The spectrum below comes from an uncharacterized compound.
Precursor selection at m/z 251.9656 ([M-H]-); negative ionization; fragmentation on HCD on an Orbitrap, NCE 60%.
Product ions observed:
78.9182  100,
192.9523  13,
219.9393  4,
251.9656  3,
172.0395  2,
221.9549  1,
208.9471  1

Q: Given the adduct [M-H]-, what is the neutral mass? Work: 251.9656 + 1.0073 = 252.9729 Da.
Elemental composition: C10H8BrNO2, -3.8 ppm, RDBE 7.
So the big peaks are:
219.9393 C9H3BrNO-, loss of methanol (CH4O)
192.9523 C8H4BrN-, loss of C2H3O2
78.9182 Br-, loss of C10H7NO2; bromide
Q: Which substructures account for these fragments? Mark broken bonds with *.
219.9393 *C(=O)c1c[nH]c2cc(Br)ccc12
192.9523 *c1c[nH]c2cc(Br)ccc12
Which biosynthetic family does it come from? Alkaloids > Tryptophan alkaloids
Answer: Methyl 6-bromo-1H-indole-3-carboxylate; C10H8BrNO2; COC(=O)c1c[nH]c2cc(Br)ccc12
